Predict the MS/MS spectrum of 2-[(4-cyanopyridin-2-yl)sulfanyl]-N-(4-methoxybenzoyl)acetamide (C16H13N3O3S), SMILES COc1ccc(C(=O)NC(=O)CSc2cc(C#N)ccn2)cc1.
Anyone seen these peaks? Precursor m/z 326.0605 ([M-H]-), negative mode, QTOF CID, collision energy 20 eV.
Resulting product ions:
mass/charge  RA           Annotation
135.003      100          C6H3N2S-
252.078      60
174.997      13           C8H3N2OS-
167.017      7
181.033      4
326.060      4            C16H12N3O3S-
151.040      3
147.002      2            C7H3N2S-
CCS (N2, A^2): 191.4
